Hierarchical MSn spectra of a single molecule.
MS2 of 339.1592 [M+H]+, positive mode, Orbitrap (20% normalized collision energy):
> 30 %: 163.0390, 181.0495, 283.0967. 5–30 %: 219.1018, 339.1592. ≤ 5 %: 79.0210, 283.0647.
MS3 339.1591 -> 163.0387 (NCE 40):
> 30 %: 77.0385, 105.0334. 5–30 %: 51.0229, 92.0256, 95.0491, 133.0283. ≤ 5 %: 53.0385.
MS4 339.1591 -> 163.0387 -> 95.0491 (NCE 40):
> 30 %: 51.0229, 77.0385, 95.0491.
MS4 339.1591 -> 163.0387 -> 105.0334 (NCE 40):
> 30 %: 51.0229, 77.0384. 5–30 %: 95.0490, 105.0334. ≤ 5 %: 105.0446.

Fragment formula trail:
C21H23O4+ -(C12H16O)-> C9H7O3+ -(C3O2)-> C6H7O+
C21H23O4+ -(C12H16O)-> C9H7O3+ -(C2H2O2)-> C7H5O+
1. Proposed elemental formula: C21H22O4
2. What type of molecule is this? Phenylpropanoids and polyketides > Linear 1,3-diarylpropanoids
3. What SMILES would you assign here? COc1ccc(C(=O)C=Cc2ccc(O)cc2)c(O)c1CC=C(C)C
4. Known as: 4-Hydroxyderricin
5. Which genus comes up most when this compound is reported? Angelica
